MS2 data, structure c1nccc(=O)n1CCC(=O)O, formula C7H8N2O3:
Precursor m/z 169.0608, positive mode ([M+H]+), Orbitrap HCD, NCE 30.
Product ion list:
Intense: 70.0286, 97.0395 [C4H5N2O+] | Moderate: 169.0607 [C7H9N2O3+], 73.0282 [C3H5O2+], 109.0148
